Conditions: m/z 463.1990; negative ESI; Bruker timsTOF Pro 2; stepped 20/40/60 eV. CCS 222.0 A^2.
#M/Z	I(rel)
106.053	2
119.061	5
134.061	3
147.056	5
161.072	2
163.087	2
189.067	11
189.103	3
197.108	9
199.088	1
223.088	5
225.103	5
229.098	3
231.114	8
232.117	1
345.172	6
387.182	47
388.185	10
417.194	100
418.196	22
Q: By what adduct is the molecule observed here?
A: [M+HCOO]-
Q: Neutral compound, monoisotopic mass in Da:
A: 418.2005
Q: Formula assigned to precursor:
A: C25H27N4O5-
Q: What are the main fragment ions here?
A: 417.194 C24H25N4O3-; 387.182 C23H23N4O2-; 345.172 C21H21N4O-; 231.114 C13H15N2O2-; 225.103 C14H13N2O-; 197.108 C13H13N2-; 189.067 C10H9N2O2-; 147.056 C8H7N2O-
Q: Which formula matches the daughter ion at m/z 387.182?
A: C23H23N4O2-
Q: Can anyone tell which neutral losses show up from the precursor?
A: CH2O2 (formic acid from the adduct) to 417.194
Q: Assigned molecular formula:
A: C24H26N4O3
Q: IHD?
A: 14
Q: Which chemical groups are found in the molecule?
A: amide; benzene ring; pyrazole
Q: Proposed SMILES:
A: CC(=O)Nc1cccc(CNC(=O)C2CCOC2c2ccnn2Cc2ccccc2)c1
